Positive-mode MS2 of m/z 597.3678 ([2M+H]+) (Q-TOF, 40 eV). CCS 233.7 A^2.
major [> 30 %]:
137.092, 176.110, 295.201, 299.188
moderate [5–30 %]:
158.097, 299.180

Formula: C17H22N4O
Predicted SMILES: OC1CC(c2ccccc2)N(Cc2nnc3n2CCCC3)C1
